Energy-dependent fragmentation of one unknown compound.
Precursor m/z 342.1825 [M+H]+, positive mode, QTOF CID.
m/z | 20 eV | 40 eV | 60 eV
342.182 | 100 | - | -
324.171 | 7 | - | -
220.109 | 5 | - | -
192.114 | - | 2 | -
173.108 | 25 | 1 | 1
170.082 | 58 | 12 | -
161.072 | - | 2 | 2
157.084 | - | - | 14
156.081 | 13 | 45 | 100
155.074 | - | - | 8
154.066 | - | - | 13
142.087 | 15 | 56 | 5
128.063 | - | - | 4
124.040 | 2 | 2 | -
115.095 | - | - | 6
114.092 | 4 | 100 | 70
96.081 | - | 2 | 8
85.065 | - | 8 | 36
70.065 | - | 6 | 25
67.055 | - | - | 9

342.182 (C19H24N3O3+) dominates at low energy and 156.081 (C11H10N+) at high energy.
- Major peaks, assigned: 173.108 C11H13N2+; 170.082 C8H12NO3+; 156.081 C11H10N+; 154.066 C11H8N+; 142.087 C7H12NO2+; 114.092 C6H12NO+; 85.065 C5H9O+; 70.065 C4H8N+
- Formula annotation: C19H23N3O3
- Best-matching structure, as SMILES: O=C(CN1CCCCC(O)C1=O)NCCc1cccc2cccnc12
